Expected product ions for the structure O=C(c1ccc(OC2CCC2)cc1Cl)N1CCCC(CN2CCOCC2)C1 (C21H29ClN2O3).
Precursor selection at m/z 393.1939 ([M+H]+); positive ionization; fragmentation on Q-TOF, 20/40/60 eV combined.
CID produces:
393.1960 (100, C21H30ClN2O3+), 154.9904 (70, C7H4ClO2+), 209.0374 (34, C11H10ClO2+), 99.0004 (2, C5H4Cl+), 126.9953 (2, C6H4ClO+)
CCS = 195.5
